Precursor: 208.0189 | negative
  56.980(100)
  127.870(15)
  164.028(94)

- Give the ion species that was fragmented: [M-H]-
- Possible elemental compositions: C8H7N3O2S (+1.3 ppm), C7H9ClFNO3 (+3.2 ppm), C5H8FN3O3S (-4.1 ppm); 6 CHNOPSFCl formulas within 5 ppm
- Candidate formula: C8H7N3O2S
- Which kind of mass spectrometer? Orbitrap ID-X
- Collision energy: 20% (normalized)
